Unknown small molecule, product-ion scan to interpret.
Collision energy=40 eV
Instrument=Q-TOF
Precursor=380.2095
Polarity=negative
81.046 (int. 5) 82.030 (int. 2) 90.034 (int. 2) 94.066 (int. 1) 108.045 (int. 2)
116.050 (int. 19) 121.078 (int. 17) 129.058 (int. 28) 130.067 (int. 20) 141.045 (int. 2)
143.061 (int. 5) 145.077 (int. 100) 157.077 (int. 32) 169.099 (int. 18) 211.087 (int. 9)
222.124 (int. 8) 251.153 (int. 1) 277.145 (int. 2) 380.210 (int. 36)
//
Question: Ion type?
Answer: [M-H]-
Question: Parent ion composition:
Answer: C21H26N5O2-
Question: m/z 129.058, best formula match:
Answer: C9H7N-
Question: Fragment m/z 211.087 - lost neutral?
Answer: C8H15N3O
Question: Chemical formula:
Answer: C21H27N5O2
Question: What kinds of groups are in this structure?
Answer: lactam; methoxy; secondary amine; benzene ring; indole; pyrazole
Question: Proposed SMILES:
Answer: COCCN1C(=O)CC(CNCc2cccc3cc[nH]c23)C1c1cnn(C)c1
